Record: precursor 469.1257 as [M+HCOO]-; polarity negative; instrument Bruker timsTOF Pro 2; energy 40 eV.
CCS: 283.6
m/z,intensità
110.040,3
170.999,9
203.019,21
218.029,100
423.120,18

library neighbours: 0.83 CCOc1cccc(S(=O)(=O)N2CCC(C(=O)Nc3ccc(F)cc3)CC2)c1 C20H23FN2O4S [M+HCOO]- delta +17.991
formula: C20H22F2N2O4S
smiles: O=C(Nc1ccc(F)cc1)C1CCN(S(=O)(=O)c2ccc(OCCF)cc2)CC1
